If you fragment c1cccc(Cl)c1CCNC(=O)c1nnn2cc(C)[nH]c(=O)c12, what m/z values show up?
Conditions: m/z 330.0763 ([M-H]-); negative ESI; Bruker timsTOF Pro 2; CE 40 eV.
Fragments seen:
152.0276 (100), 176.0472 (92), 148.0515 (52), 136.0516 (49), 109.0412 (41), 122.0489 (40), 149.0356 (25), 134.0361 (24), 116.0514 (22), 118.0422 (18), 93.0461 (17), 121.0433 (8), 121.0386 (7), 163.0420 (6), 106.0404 (5), 164.0453 (5)
Ion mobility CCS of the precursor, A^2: 176.5
